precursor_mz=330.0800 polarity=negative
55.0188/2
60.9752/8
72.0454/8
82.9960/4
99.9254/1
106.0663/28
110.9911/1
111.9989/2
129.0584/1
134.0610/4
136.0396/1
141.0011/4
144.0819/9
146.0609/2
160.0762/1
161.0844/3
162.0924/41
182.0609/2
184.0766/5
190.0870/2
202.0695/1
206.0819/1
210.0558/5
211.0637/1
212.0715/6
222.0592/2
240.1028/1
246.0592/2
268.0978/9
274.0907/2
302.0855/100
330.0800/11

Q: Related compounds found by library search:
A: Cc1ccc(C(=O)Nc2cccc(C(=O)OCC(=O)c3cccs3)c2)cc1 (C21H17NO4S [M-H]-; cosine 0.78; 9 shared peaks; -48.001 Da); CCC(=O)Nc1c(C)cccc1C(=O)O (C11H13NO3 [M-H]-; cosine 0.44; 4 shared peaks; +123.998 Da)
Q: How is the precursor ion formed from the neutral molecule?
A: [M-H]-
Q: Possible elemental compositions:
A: C15H19F2NOS2 (-1.0 ppm), C17H17NO4S (-1.7 ppm), C11H16F3NO7 (-1.8 ppm), C9H19ClFN5O3S (-2.5 ppm), C10H23ClN3O3PS (-4.1 ppm); 35 CHNOPSFCl formulas within 5 ppm
Q: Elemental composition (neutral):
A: C17H17NO4S
Q: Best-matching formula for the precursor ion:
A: C17H16NO4S-
Q: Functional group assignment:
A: ester; amide; ketone; benzene ring; thiophene
Q: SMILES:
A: CCC(=O)Nc1cc(C(=O)OCC(=O)c2cccs2)ccc1C
Q: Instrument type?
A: Orbitrap ID-X, MSn scans merged into one pseudo-MS2
Q: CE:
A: merged NCE 20/30/40/60
